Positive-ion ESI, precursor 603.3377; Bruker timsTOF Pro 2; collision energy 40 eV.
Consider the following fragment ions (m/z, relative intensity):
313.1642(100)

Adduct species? [2M+Na]+. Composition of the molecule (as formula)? C15H22N4O2. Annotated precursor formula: C30H44N8NaO4+.
